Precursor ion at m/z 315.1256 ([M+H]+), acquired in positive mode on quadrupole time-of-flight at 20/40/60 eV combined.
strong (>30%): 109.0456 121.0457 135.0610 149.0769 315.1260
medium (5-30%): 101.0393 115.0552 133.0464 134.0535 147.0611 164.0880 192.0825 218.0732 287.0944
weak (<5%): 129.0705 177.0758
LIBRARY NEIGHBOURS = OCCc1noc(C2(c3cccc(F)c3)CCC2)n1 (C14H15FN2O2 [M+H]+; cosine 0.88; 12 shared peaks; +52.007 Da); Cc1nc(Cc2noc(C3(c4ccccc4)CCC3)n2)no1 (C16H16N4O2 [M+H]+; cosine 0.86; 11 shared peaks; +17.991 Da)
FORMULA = C16H15FN4O2
SMILES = Cc1nc(Cc2noc(C3(c4ccc(F)cc4)CCC3)n2)no1
